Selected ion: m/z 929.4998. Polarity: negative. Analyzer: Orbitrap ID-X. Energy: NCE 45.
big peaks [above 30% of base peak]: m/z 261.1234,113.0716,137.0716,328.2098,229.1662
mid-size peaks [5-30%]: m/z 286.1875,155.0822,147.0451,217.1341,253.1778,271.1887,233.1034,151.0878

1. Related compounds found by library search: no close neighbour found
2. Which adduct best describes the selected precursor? [M-H]-
3. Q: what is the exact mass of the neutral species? 930.5076
4. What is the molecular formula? C46H66N12O9
5. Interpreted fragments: 271.1887 C11H23N6O2-, 261.1234 C14H17N2O3-, 253.1778 C11H21N6O-, 217.1341 C13H17N2O-, 147.0451 C9H7O2-
6. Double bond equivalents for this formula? 20
7. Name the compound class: Carboxylic acids and derivatives / Amino acids, peptides, and analogues
8. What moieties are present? carboxylic acid; amide; phenol; primary amine; guanidine; benzene ring; pyrrolidine
9. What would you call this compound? Angiotensin iii
10. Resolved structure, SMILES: CCC(C)C(NC(=O)C(Cc1ccc(O)cc1)NC(=O)C(NC(=O)C(N)CCCN=C(N)N)C(C)C)C(=O)NC(Cc1cnc[nH]1)C(=O)N1CCCC1C(=O)NC(Cc1ccccc1)C(=O)O
